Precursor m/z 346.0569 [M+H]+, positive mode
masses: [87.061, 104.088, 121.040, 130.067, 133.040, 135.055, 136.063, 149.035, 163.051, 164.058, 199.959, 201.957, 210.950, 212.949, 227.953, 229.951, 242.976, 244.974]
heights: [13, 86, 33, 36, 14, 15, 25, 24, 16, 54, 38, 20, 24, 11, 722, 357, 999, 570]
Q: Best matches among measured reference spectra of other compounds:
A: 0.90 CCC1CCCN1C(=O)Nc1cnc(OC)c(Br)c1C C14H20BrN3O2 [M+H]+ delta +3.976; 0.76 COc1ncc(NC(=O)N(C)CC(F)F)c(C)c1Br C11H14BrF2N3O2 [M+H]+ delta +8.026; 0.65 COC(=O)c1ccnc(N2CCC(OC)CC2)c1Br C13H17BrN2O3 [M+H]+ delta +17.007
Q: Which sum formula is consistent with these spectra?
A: C13H17BrFN3O2
Q: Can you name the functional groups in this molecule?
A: methoxy, urea, pyridine, pyrrolidine, aryl bromide
Q: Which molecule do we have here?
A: N-(5-bromo-6-methoxy-4-methylpyridin-3-yl)-3-(fluoromethyl)pyrrolidine-1-carboxamide
Q: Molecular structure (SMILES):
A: COc1ncc(NC(=O)N2CCC(CF)C2)c(C)c1Br
Q: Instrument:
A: Bruker timsTOF Pro 2
Q: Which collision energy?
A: 40 eV
Q: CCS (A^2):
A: 172.5
